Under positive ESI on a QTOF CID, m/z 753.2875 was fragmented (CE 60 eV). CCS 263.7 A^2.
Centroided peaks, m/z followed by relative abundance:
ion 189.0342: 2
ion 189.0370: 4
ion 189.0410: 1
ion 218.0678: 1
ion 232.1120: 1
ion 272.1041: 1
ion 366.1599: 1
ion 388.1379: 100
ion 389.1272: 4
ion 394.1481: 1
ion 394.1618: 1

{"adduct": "[2M+Na]+", "neutral_mass": "365.1488", "fragments": "388.1379 C19H19N5NaO3+", "formula": "C19H19N5O3", "smiles": "c1(C(=O)NCC(=O)OC)cc(C2CC2)nc2c1c(C)nn2-c1ccccn1", "name": "methyl 2-{[6-cyclopropyl-3-methyl-1-(pyridin-2-yl)-1H-pyrazolo[3,4-b]pyridin-4-yl]formamido}acetate"}
